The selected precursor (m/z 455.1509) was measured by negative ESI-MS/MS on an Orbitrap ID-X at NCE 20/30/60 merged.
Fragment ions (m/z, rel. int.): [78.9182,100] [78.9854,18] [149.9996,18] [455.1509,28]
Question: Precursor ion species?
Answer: [M+Cl]-
Question: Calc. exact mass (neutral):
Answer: 420.1831
Question: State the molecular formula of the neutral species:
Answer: C20H28N4O4S
Question: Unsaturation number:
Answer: 9
Question: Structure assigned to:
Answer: 1-(3-METHOXYPROPYL)-3-[1-(4-METHYL-1,1-DIOXIDO-5-PHENYL-3-ISOTHIAZOLYL)-4-PIPERIDINYL]UREA
Question: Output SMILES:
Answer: COCCCNC(=O)NC1CCN(C2=NS(=O)(=O)C(c3ccccc3)=C2C)CC1
